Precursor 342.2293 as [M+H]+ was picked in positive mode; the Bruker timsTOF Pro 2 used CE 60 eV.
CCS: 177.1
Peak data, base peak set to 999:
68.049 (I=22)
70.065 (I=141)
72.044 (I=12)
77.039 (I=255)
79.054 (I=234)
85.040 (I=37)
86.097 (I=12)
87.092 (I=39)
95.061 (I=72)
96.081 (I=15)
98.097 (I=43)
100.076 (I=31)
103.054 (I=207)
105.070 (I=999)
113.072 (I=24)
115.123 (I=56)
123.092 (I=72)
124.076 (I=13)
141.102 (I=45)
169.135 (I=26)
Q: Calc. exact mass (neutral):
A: 341.2216
Q: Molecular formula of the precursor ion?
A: C19H28N5O+
Q: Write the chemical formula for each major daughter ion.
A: 105.070 C8H9+, 103.054 C8H7+, 79.054 C6H7+, 77.039 C6H5+, 70.065 C4H8N+
Q: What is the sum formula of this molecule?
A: C19H27N5O
Q: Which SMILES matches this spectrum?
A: n1ccn(CCC(=O)N(CC)C2CCN(C(C)c3ccccc3)C2)n1
Q: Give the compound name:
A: N-ethyl-N-[1-(1-phenylethyl)pyrrolidin-3-yl]-3-(1H-1,2,3-triazol-1-yl)propanamide
